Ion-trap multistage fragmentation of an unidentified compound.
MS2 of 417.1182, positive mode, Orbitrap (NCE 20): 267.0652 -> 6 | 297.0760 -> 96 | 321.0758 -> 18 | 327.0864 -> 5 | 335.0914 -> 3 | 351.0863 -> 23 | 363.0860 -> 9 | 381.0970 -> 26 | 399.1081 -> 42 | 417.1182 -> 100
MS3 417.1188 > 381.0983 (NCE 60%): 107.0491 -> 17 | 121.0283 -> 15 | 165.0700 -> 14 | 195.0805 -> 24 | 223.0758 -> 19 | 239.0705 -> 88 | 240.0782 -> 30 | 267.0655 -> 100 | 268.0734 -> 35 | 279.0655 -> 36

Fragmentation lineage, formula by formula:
C21H21O9+ -(H4O2)-> C21H17O7+
adduct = [M+H]+
formula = C21H20O9
np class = Shikimates and Phenylpropanoids / Isoflavonoids
smiles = O=c1c(-c2ccc(O)cc2)coc2c(C3OC(CO)C(O)C(O)C3O)c(O)ccc12
name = Puerarin
main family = Fabaceae
